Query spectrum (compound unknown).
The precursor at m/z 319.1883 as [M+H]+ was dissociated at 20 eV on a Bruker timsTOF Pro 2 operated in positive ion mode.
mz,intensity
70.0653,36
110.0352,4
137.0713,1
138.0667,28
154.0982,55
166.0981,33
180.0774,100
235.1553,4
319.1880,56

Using [M+H]+, the arithmetic 319.1883 - 1.0073 gives 318.1810 Da for M.
Formula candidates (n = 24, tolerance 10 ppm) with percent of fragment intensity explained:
C10H25F3N6S -1.0 ppm, 99%
C17H25F3O2 +1.1 ppm, 84%
C12H23FN6O3 -1.7 ppm, 99%
C15H22N6O2 +1.9 ppm, 100%
C19H26O4 -6.6 ppm, 84%
Parsimony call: C15H22N6O2 (+1.9 ppm, RDBE 8) beats C10H25F3N6S, which covers the fragments equally but needs more heteroatom kinds.
Proposed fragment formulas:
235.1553 C12H19N4O+, loss of C3H4N2O
180.0774 C8H10N3O2+, loss of C7H13N3
166.0981 C8H12N3O+, loss of C7H11N3O
154.0982 C7H12N3O+, loss of C8H11N3O
138.0667 C6H8N3O+, loss of C9H15N3O
110.0352 C4H4N3O+, loss of C11H19N3O
70.0653 C4H8N+, loss of C11H15N5O2; pyrrolinium (proline/pyrrolidine immonium)
The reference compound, Cc1nc(C2CCCN2C(=O)Nc2cnn(CC(C)C)c2)no1, has the formula C15H22N6O2.
